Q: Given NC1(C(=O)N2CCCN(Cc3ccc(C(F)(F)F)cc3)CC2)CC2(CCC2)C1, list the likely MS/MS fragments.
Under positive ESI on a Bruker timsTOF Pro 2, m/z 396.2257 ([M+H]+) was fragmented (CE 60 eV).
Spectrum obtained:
77.039[0.20] C6H5+
91.055[0.21] C7H7+
93.070[0.19] C7H9+
109.045[0.06] C7H6F+
110.097[0.11] C7H12N+
149.108[0.08]
159.042[1.00] C8H6F3+
